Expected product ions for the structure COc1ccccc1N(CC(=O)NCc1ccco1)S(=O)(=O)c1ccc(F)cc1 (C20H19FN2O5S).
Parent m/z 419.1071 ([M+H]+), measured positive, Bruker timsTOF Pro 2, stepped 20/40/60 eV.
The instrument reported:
strong (>30%): 136.0761 260.1163
medium (5-30%): 121.0526 81.0338 120.0447 123.0680
weak (<5%): 192.0894 137.0476
